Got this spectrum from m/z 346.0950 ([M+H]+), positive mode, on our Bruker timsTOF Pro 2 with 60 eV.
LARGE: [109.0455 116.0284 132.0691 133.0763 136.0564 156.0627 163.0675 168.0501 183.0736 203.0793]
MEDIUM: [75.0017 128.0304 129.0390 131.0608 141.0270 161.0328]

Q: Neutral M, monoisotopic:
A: 345.0871
Q: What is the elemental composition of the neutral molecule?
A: C13H14F3N5OS
Q: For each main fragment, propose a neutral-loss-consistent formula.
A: 203.0793 C9H10F3N2+; 161.0328 C6H4F3N2+; 133.0763 C8H9N2+; 131.0608 C8H7N2+
Q: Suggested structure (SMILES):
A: Cc1nnc(NC(=O)Cn2nc(C(F)(F)F)c3c2CCCC3)s1
Q: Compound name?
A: N-(5-methyl-1,3,4-thiadiazol-2-yl)-2-[3-(trifluoromethyl)-4,5,6,7-tetrahydro-1H-indazol-1-yl]acetamide
